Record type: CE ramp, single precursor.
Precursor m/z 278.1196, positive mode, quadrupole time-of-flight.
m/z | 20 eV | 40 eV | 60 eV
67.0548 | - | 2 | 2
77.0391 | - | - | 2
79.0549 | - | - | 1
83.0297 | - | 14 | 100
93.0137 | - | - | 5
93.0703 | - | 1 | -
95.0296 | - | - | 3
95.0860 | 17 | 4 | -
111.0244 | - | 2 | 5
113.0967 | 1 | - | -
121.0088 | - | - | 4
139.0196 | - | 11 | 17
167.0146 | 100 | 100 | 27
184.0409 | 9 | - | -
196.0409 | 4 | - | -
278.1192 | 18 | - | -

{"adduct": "[M+H]+", "fragments": "167.0146 C8H4FO3+; 139.0196 C7H4FO2+; 95.0860 C7H11+", "formula": "C15H16FNO3", "smiles": "O=C(O)c1ccc(C(=O)NCC2(C3CC3)CC2)c(F)c1", "name": "4-[({[1,1'-bi(cyclopropane)]-1-yl}methyl)carbamoyl]-3-fluorobenzoic acid"}
